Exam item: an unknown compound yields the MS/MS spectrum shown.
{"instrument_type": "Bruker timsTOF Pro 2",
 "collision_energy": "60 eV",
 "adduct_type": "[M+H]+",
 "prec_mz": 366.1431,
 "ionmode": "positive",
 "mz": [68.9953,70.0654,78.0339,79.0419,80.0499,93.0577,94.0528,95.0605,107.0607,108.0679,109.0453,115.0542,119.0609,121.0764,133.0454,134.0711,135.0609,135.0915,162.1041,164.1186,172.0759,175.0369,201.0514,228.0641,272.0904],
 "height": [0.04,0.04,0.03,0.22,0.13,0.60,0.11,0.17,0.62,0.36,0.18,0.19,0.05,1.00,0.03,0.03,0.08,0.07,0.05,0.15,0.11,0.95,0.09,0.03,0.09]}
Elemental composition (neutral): C18H18F3N3O2
Inferred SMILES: O=C(Cc1ccc(OC(F)(F)F)cc1)N1CCN(c2ccncc2)CC1
Any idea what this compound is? 1-[4-(pyridin-4-yl)piperazin-1-yl]-2-[4-(trifluoromethoxy)phenyl]ethan-1-one
